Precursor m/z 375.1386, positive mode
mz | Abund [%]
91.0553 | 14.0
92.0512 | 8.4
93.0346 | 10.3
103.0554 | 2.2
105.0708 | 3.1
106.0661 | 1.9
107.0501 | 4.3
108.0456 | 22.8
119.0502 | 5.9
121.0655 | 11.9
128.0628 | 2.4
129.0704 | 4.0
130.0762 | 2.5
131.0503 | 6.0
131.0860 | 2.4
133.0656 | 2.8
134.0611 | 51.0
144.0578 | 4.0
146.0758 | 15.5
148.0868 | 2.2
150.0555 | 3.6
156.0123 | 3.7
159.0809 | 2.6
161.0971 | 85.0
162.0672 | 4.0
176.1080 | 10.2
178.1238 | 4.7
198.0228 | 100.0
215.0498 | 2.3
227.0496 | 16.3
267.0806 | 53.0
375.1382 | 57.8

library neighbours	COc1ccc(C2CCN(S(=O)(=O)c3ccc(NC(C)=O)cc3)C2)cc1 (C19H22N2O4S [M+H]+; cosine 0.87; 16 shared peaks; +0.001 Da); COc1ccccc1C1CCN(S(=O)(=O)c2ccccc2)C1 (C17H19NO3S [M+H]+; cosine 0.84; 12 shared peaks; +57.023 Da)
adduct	[M+H]+
neutral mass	374.1300
formula	C19H22N2O4S
precursor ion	C19H23N2O4S+
smiles	COc1ccccc1C1CCN(S(=O)(=O)c2ccc(NC(C)=O)cc2)C1
name	N-(4-{[3-(2-methoxyphenyl)pyrrolidin-1-yl]sulfonyl}phenyl)acetamide
instrument	Bruker timsTOF Pro 2
collision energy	stepped 20/40/60 eV
ccs	186.3
